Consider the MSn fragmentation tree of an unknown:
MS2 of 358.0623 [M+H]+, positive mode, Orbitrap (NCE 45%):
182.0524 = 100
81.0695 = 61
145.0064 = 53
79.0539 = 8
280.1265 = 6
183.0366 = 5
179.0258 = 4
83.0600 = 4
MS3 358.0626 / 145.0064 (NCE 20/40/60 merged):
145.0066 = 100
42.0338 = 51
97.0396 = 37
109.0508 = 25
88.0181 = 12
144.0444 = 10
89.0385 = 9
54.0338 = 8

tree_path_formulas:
C14H17ClN3O4S+, minus C10H12ClNO2 gives C4H5N2O2S+
Formula	C14H16ClN3O4S
Smiles	Cn1cc(S(=O)(=O)NCC(Cc2cccc(Cl)c2)C(=O)O)cn1
